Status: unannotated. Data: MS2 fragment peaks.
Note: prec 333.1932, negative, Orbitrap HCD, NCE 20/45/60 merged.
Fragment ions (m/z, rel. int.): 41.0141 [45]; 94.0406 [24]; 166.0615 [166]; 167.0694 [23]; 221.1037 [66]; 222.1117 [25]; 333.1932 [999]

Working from [M-H]-: M = 333.1932 + 1.0073 = 334.2005 Da.
Within 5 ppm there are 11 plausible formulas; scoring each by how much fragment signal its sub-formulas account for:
C17H26N4O3 0.0 ppm, 100%
C10H26N10OS -2.1 ppm, 100%
C12H27ClN8O +2.5 ppm, 100%
C11H27N8O2P +3.0 ppm, 81%
C10H23FN10O2 +4.6 ppm, 81%
Fragment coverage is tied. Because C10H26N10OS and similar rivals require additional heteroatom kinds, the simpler C17H26N4O3 is chosen (0.0 ppm; RDBE 7).
Product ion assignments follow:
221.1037 C10H13N4O2-, loss of C7H12O
166.0615 C7H8N3O2-, loss of C10H17NO
This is ethyl 3-[1-(2-ethyl-2-methylbut-3-enoyl)piperidin-4-yl]-1H-1,2,4-triazole-5-carboxylate (C17H26N4O3): C=CC(C)(CC)C(=O)N1CCC(c2nc(C(=O)OCC)n[nH]2)CC1
